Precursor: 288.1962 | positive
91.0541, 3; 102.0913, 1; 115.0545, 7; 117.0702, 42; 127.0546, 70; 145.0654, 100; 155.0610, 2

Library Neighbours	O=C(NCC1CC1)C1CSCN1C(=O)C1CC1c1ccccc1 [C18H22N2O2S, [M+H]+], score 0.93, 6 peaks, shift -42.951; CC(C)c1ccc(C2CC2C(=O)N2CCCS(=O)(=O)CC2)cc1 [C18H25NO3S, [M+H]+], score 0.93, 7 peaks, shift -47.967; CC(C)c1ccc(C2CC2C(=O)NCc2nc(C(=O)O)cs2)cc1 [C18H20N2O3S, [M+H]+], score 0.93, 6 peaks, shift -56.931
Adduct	[M+H]+
Candidate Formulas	C18H25NO2 (+1.4 ppm), C15H26FNO3 (-2.6 ppm), C13H26ClN5 (+4.4 ppm), C11H22FN7O (+6.7 ppm), C16H24F3N (+9.9 ppm); 8 CHNOPSFCl formulas within 10 ppm
Formula	C18H25NO2
Smiles	CC(C)c1ccc(C2CC2C(=O)NCC2CCOC2)cc1
Instrument	Bruker timsTOF Pro 2
Collision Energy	40 eV
Ccs	181.1
